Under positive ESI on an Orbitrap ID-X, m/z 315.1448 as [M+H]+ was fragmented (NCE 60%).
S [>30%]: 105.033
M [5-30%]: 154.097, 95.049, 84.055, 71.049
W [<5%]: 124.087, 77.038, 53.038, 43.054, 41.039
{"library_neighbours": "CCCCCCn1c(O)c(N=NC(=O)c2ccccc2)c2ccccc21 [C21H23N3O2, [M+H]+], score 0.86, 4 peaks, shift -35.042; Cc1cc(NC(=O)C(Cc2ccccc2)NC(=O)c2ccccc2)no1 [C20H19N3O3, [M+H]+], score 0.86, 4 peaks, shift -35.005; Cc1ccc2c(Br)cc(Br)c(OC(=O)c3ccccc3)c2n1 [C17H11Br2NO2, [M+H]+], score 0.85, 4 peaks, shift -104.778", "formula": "C16H18N4O3", "diagnostic_ions": "105.033 = benzoyl", "smiles": "O=C(CNC(=O)c1ccccc1)Nc1cnn(C2CCOC2)c1"}
